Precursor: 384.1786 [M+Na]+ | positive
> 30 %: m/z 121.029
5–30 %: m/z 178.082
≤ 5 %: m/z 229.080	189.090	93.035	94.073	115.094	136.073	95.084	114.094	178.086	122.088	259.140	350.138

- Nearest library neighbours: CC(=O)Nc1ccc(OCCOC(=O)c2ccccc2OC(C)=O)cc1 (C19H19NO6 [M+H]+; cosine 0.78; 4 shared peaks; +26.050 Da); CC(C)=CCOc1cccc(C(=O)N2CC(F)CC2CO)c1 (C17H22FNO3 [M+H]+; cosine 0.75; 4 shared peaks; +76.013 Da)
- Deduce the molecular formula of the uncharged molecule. C20H27NO5
- State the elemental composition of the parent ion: C20H27NNaO5+
- Which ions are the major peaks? 189.090 C12H13O2+, 178.082 C8H13NNaO2+, 121.029 C7H5O2+
- Neutral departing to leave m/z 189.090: C8H14NNaO3
- Present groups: carboxylic acid; amide; benzene ring
- Compound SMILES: O=C(O)CCN(C(=O)c1ccc(OC2CCCC2)cc1)C1CCOCC1
- Instrument: Bruker timsTOF Pro 2
- Which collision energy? 40 eV
- CCS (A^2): 206.3
